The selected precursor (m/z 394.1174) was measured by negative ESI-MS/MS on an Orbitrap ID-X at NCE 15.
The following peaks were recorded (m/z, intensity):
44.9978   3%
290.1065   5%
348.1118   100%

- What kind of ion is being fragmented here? [M+HCOO]-
- Formula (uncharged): C17H20ClN3O3
- Structure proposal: C1CC(Cn2cc(NC(=O)COc3ccc(Cl)cc3)cn2)CCO1
